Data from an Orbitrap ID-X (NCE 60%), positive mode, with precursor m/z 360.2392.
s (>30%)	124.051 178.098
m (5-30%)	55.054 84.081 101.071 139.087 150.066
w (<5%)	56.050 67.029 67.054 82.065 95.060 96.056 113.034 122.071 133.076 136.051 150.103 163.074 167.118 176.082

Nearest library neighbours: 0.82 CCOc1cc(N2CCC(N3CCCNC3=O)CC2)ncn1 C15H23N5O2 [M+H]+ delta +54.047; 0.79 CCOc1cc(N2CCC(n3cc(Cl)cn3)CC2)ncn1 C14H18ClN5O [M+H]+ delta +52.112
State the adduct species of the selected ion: [M+H]+
Anyone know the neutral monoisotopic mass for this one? 359.2321
Predicted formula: C19H29N5O2
Formula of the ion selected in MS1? C19H30N5O2+
Best-matching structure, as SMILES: O=C1NCCCN1C1CCN(c2cncc(OC3CCCCC3)n2)CC1
Putative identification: 1-{1-[6-(cyclohexyloxy)pyrazin-2-yl]piperidin-4-yl}-1,3-diazinan-2-one
